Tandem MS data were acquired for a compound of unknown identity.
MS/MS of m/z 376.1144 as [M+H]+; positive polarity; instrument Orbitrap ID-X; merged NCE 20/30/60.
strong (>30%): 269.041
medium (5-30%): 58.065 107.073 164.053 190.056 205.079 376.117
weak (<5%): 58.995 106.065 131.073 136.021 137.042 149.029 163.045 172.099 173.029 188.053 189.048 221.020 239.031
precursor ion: C18H22N3O2S2+
formula: C18H21N3O2S2
smiles: Cc1cccc(NS(=O)(=O)c2c(C)sc(C)c2-c2n[nH]c(C)c2C)c1
name: 4-(3,4-DIMETHYL-1H-PYRAZOL-5-YL)-2,5-DIMETHYL-N-(3-METHYLPHENYL)THIOPHENE-3-SULFONAMIDE
